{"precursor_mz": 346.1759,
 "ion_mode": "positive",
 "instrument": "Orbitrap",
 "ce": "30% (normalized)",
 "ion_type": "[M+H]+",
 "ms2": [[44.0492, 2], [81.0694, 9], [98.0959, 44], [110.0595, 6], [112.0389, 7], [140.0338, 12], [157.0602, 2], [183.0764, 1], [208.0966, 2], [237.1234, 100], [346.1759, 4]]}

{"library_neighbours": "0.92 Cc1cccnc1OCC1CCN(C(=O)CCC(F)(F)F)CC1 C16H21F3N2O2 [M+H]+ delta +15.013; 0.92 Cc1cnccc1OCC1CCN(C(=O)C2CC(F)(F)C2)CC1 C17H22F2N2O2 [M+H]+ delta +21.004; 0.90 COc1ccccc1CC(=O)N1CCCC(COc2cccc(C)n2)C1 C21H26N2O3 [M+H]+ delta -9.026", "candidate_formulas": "C18H23N3O4 (-0.7 ppm), C13H23F4N3O3 (+3.1 ppm), C11H20FN9O3 (+3.8 ppm), C14H30F2NO2PS (-4.8 ppm); 24 CHNOPSFCl formulas within 5 ppm", "formula": "C18H23N3O4", "fragments": "237.1234 C12H17N2O3+, 140.0338 C6H6NO3+, 112.0389 C5H6NO2+, 110.0595 C6H8NO+, 98.0959 C6H12N+, 81.0694 C6H9+", "groups": "amide; imide; pyridine; piperidine", "smiles": "Cc1cc(OCC2CCCN(C(=O)CN3C(=O)CCC3=O)C2)ccn1"}
